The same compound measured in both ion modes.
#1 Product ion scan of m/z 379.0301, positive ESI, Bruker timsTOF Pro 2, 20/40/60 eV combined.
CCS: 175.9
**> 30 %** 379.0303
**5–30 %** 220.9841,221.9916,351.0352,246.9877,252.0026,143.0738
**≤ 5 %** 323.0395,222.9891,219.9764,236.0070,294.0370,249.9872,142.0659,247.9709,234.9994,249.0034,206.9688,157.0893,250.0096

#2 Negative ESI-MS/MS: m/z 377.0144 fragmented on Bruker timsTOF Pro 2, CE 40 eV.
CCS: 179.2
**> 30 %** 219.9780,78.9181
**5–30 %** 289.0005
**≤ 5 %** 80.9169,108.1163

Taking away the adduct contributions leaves 378.0228 from 379.0301 as [M+H]+, 378.0217 from 377.0144 as [M-H]-.
FORMULA	C16H15BrN2O4
FRAGMENTS	from the [M+H]+ precursor, 351.0352 C15H16BrN2O3+, 246.9877 C11H8BrN2+, 221.9916 C10H9BrN+, 220.9841 C10H8BrN+, 143.0738 C10H9N+
SMILES	O=C(c1cc(C)nc2ccc(Br)cc12)N1CCOC(C(=O)O)C1
NAME	4-(6-bromo-2-methylquinoline-4-carbonyl)morpholine-2-carboxylic acid
